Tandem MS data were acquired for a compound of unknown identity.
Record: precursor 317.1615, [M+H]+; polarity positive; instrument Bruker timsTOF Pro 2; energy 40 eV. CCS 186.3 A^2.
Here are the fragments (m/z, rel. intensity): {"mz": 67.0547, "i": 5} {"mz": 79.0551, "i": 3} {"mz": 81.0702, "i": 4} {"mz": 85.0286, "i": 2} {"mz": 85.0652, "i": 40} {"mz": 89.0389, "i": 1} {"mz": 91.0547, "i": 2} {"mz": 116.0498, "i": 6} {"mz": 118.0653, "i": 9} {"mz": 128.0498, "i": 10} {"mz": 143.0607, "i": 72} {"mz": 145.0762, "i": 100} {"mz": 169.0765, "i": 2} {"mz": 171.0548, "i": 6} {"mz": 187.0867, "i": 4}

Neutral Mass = 316.1535
Fragments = 143.0607 C9H7N2+, 128.0498 C9H6N+, 85.0652 C5H9O+
Formula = C16H20N4O3
Smiles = O=C(CC1CCCCO1)Nc1ccc(-n2cc(CO)nn2)cc1
